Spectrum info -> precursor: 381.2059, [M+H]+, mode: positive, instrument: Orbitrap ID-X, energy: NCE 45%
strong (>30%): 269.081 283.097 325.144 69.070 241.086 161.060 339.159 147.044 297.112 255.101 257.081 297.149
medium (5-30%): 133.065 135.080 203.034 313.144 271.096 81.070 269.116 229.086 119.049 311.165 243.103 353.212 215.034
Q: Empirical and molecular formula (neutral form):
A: C24H28O4
Q: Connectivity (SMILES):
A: C=CC(C)(C)c1cc2c(O)c3c(c(C(C)(C)C=C)c2oc1=O)OC(C)(C)C=C3
Q: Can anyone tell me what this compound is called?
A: Clausarin
